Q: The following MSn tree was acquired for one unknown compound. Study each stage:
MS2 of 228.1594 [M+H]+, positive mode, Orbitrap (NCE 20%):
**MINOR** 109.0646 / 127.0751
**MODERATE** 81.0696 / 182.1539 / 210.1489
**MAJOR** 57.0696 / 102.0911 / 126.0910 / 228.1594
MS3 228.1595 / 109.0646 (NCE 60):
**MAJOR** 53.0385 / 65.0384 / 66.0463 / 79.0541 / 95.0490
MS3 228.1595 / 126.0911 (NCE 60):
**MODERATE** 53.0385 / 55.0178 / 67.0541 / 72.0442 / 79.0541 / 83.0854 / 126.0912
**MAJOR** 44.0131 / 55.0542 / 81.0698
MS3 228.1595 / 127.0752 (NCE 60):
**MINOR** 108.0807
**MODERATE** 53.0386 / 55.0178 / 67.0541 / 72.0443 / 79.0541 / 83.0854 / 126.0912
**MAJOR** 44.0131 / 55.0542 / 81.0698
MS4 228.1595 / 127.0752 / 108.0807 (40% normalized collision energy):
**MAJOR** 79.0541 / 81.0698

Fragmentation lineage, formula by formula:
C12H22NO3+, minus C5H13NO2 gives C7H9O+
C12H22NO3+, minus C5H10O2 gives C7H12NO+
C12H22NO3+, minus C5H11NO gives C7H11O2+
FORMULA: C12H21NO3
SMILES: CC(C)(C)C(=O)NC1CCC(C(=O)O)CC1
